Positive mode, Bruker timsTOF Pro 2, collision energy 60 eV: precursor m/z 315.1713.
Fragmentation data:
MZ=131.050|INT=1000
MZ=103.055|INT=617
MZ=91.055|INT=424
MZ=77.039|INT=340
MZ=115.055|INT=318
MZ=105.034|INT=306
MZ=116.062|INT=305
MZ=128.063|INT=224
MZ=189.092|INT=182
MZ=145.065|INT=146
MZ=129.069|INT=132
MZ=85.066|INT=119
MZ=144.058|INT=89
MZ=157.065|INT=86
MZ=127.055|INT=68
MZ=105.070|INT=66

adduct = [M+H]+
formula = C18H22N2O3
smiles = COC1(c2noc(-c3ccc(C4CCCOC4)cc3)n2)CCC1
